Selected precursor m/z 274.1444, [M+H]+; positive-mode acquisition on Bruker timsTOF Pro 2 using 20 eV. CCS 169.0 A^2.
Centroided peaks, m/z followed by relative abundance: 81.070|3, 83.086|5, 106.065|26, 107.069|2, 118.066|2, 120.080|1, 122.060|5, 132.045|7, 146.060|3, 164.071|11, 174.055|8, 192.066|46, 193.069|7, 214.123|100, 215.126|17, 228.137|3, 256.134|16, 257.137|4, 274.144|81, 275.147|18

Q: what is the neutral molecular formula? C16H19NO3. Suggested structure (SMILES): O=C(O)CCc1ccc(NC(=O)C2CC=CCC2)cc1.
